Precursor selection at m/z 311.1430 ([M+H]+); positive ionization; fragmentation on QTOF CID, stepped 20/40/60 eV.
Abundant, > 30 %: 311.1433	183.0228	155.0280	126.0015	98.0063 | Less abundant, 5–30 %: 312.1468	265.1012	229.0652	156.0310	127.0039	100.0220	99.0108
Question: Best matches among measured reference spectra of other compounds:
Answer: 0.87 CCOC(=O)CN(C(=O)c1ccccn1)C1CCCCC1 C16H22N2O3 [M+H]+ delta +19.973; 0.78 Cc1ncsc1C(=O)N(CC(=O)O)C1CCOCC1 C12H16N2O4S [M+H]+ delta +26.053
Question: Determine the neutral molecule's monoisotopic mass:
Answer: 310.1351
Question: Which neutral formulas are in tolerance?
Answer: C15H20ClFN4 (-1.1 ppm), C15H22N2O3S (+2.0 ppm), C16H15FN6 (+4.8 ppm), C8H19FN8O2S (+6.9 ppm), C16H23O4P (+7.5 ppm); 37 CHNOPSFCl formulas within 10 ppm
Question: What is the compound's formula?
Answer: C15H22N2O3S
Question: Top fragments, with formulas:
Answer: 155.0280 C6H7N2OS+; 126.0015 C5H4NOS+; 98.0063 C4H4NS+
Question: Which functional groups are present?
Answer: ester; amide; thiazole
Question: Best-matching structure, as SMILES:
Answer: O(CC)C(=O)CN(C(=O)c1cnc(C)s1)C1CCCCC1
